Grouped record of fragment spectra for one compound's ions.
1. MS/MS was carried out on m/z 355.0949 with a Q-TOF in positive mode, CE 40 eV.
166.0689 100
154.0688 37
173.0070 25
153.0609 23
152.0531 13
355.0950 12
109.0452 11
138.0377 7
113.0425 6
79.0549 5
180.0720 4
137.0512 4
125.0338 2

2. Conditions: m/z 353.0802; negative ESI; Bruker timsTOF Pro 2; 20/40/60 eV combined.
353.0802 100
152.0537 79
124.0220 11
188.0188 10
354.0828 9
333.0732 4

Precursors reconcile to 354.0876 from 355.0949 as [M+H]+, 354.0875 from 353.0802 as [M-H]-.
{"formula": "C16H19FN2O2S2", "fragments": "from the [M-H]- precursor, 333.0732 C16H17N2O2S2-; 188.0188 C7H7FNO2S-; 152.0537 C8H10NS-; 124.0220 C6H6NS-", "smiles": "Cc1ccc(F)c(S(=O)(=O)NCCc2nc3c(s2)CCCC3)c1"}
